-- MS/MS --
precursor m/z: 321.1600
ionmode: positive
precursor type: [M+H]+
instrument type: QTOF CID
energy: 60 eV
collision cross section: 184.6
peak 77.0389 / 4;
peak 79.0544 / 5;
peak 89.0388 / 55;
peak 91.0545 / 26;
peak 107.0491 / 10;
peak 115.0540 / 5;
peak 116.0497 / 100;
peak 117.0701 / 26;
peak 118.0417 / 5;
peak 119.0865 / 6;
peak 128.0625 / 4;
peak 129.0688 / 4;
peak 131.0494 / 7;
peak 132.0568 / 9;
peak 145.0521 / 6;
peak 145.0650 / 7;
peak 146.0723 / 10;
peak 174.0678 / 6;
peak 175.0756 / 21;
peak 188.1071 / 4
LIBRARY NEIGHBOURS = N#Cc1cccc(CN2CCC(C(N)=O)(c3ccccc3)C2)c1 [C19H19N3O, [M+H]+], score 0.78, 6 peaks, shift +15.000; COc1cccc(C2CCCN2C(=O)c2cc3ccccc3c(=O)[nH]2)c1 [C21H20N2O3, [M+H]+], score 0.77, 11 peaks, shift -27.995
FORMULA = C20H20N2O2
GROUPS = amide, phenol, nitrile, benzene ring
SMILES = C1CCCc2cc(C(=O)N(C)Cc3ccc(C#N)cc3)c(O)cc21
NAME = N-[(4-cyanophenyl)methyl]-3-hydroxy-N-methyl-5,6,7,8-tetrahydronaphthalene-2-carboxamide
